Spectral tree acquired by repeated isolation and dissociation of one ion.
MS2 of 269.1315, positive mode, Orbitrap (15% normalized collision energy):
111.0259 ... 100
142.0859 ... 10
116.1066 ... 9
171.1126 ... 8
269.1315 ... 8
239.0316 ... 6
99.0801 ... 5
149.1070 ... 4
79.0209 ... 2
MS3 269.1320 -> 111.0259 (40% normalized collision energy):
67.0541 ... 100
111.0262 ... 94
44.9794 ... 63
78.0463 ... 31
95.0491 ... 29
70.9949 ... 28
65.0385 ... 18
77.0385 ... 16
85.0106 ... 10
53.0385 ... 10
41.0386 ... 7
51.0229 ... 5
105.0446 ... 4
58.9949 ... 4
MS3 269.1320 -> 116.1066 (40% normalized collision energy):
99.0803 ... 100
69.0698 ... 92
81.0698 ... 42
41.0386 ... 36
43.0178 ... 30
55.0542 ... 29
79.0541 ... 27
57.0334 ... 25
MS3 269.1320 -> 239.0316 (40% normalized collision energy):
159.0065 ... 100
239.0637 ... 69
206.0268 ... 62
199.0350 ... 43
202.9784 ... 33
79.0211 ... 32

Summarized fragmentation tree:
C13H21N2O2S+ -(C7H14N2O2)-> C6H7S+
C13H21N2O2S+ -(C7H7NOS)-> C6H14NO+
1. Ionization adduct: [M+H]+
2. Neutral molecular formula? C13H20N2O2S
3. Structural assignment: Cc1ccsc1CNC(=O)NCC1CCOCC1
